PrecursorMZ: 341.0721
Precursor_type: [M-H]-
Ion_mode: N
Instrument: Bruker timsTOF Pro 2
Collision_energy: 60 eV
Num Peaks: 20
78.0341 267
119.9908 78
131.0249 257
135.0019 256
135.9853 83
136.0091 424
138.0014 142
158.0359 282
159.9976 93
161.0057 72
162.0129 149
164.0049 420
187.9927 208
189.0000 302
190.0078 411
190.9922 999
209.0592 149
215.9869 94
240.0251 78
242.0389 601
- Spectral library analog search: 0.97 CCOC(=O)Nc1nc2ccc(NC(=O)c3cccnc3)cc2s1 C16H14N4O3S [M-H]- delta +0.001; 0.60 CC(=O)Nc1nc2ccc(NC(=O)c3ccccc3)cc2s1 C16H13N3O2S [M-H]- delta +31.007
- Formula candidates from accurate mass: C8H16ClFN8O2S (+1.3 ppm), C16H14N4O3S (+2.1 ppm), C23H15ClO (-5.2 ppm), C12H14N4O8 (-5.2 ppm), C11H18ClF2N4O2P (-8.8 ppm); 105 CHNOPSFCl formulas within 10 ppm
- Suggest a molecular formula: C16H14N4O3S
- Assign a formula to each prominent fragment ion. 190.9922 C8H3N2O2S-, 190.0078 C8H4N3OS-, 187.9927 C8H2N3OS-, 164.0049 C7H4N2OS-, 78.0341 C5H4N-
- Name: ethyl N-[6-(pyridine-4-amido)-1,3-benzothiazol-2-yl]carbamate
- Output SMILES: CCOC(=O)Nc1nc2ccc(NC(=O)c3ccncc3)cc2s1
